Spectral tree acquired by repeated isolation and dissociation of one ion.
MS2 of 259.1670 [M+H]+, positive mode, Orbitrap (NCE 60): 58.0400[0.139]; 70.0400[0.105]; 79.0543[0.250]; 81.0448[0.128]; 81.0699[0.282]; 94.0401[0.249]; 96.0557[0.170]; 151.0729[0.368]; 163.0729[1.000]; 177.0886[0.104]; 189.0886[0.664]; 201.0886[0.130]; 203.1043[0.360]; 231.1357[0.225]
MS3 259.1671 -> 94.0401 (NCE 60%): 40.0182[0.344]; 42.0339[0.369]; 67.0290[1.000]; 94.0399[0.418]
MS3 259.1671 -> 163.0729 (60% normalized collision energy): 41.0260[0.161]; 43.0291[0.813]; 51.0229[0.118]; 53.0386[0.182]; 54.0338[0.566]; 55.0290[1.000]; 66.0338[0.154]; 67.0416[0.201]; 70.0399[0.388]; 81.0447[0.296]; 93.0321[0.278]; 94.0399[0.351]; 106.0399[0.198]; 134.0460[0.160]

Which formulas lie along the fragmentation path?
C13H19N6+ -(C9H15N3)-> C4H4N3+
C13H19N6+ -(C7H12)-> C6H7N6+
What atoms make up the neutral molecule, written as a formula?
C13H18N6
Compound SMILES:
CCn1c(-c2ccn[nH]2)nnc1N1CC2CCC2C1
